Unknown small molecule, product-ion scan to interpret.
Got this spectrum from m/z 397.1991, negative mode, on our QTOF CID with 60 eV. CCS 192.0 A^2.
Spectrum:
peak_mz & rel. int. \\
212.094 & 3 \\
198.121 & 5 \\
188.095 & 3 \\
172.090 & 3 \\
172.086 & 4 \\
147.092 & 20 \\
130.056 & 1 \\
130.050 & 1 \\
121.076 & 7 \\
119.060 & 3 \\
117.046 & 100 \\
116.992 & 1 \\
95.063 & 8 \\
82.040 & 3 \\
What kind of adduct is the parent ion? [M+HCOO]-
Which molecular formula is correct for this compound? C19H24N6O
Name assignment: 5-{[(2S,4R)-2-(4,5-dimethyl-1H-imidazol-2-yl)-4-methoxypyrrolidin-1-yl]methyl}-1-phenyl-1H-1,2,4-triazole
Suggested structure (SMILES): COC1CC(c2nc(C)c(C)[nH]2)N(Cc2ncnn2-c2ccccc2)C1
